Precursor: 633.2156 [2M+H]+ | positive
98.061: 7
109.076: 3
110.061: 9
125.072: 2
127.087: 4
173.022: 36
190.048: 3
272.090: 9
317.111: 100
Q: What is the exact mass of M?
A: 316.1035
Q: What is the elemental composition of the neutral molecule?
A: C14H15F3N2O3
Q: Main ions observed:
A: 127.087 C6H11N2O+; 109.076 C6H9N2+; 98.061 C5H8NO+
Q: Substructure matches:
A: amide, alcohol, benzene ring, piperidine, aryl fluoride
Q: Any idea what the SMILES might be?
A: NC(=O)C1(O)CCN(C(=O)c2ccc(F)c(C(F)F)c2)CC1
Q: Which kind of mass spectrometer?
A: Bruker timsTOF Pro 2
Q: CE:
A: stepped 20/40/60 eV
Q: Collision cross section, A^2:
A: 229.7
